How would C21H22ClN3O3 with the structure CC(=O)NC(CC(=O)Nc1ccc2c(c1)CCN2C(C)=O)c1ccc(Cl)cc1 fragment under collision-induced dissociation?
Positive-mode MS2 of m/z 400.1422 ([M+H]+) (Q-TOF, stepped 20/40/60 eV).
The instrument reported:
        ProductMz RelativeIntensity        Annotation
-----------------------------------------------------
          133.076                46           C8H9N2+
          135.092                19          C8H11N2+
          140.026                51          C7H7ClN+
          165.010                40          C9H6ClO+
          177.103               100        C10H13N2O+
          182.037                23         C9H9ClNO+
          224.048                17      C11H11ClNO2+
